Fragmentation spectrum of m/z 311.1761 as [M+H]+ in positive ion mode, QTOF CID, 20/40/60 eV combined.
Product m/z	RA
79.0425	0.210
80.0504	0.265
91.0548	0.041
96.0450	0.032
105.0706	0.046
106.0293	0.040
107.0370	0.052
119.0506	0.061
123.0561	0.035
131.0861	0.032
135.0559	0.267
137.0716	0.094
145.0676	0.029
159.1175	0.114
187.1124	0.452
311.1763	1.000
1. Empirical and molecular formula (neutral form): C19H22N2O2
2. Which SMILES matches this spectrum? c1cc(C2OCCCC2CNC(=O)c2ccncc2)ccc1C
3. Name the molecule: N-{[2-(4-methylphenyl)oxan-3-yl]methyl}pyridine-4-carboxamide
